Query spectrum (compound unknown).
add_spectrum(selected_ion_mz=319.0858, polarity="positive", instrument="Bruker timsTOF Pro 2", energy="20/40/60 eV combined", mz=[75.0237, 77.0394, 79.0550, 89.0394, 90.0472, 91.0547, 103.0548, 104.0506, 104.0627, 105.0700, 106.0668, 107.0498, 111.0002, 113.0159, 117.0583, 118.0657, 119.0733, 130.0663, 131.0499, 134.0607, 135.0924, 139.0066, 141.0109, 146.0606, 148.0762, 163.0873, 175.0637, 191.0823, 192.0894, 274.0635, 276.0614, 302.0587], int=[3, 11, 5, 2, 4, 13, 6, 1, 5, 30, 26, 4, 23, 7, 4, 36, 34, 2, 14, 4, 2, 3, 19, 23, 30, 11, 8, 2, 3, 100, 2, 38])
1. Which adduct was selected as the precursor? [M+H]+
2. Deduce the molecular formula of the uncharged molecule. C16H15ClN2O3
3. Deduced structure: NC(=O)Cc1ccc(NC(=O)COc2ccc(Cl)cc2)cc1
4. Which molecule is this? N-[4-(carbamoylmethyl)phenyl]-2-(4-chlorophenoxy)acetamide
